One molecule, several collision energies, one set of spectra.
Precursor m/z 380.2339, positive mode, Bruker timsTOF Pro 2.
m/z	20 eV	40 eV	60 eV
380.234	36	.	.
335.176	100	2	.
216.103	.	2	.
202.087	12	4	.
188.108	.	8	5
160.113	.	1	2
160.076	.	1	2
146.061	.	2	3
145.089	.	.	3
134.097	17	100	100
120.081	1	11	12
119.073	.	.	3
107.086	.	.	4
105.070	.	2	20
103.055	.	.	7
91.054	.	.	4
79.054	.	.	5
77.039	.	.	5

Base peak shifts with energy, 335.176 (C21H23N2O2+) first, then 134.097 (C9H12N+) at the top of the ramp.
{"adduct": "[M+H]+", "fragments": "335.176 C21H23N2O2+; 202.087 C12H12NO2+; 134.097 C9H12N+; 120.081 C8H10N+; 105.070 C8H9+", "formula": "C23H29N3O2", "smiles": "c1ccccc1C(CNC(=O)C1CC(=O)N(c2cccc(C)c2C)C1)N(C)C"}
